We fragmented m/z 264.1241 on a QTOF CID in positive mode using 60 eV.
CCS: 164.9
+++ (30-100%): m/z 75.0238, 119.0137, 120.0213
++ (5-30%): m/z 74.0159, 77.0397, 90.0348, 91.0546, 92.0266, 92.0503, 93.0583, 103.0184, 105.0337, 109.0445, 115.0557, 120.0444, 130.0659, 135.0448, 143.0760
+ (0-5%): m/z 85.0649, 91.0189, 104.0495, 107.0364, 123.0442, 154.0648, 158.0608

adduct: [M+H]+
neutral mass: 263.1158
precursor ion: C14H18NO4+
diagnostic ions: 77.0397 = phenyl
formula: C14H17NO4
groups: ester, amide, methoxy, benzene ring
smiles: COC(=O)c1cccc(NC(=O)C2CCOCC2)c1
name: methyl 3-(oxane-4-amido)benzoate
